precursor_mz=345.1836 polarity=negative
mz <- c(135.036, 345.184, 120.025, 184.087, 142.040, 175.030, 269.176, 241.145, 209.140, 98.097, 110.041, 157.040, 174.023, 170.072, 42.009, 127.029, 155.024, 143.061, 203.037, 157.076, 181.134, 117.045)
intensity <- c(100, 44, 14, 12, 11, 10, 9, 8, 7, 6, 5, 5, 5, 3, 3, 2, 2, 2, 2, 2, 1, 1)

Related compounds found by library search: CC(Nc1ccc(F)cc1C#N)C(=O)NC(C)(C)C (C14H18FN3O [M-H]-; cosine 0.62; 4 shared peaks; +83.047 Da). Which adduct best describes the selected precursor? [M-H]-. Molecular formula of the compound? C17H23FN6O. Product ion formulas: 142.040 C8H4N3-, 110.041 C6H5FN-, 98.097 C6H12N-. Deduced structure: CC(C)CN1CCN(C(=O)c2n[nH]nc2Nc2ccccc2F)CC1. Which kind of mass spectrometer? Orbitrap ID-X. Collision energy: 45% (normalized).
